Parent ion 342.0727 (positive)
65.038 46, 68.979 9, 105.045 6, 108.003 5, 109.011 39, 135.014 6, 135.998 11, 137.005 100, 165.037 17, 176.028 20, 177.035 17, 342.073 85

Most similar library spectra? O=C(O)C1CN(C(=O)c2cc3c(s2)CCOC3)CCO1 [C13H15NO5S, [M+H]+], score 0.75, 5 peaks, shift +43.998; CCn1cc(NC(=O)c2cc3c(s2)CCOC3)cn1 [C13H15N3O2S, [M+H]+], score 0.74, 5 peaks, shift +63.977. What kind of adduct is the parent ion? [M+H]+. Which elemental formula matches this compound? C17H15N3OS2. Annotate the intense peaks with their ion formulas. 176.028 C8H6N3S+; 137.005 C7H5OS+; 109.011 C6H5S+. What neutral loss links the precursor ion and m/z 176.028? C9H10OS. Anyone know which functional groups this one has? amide; thioether; benzene ring; pyridine; thiazole. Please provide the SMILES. CCSc1ccc(C(=O)Nc2nc(-c3cccnc3)cs2)cc1. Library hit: 4-(ethylthio)-N-(4-(pyridin-3-yl)thiazol-2-yl)benzamide. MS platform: Orbitrap ID-X, MSn scans merged into one pseudo-MS2. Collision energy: NCE 20/40/45/60 merged.
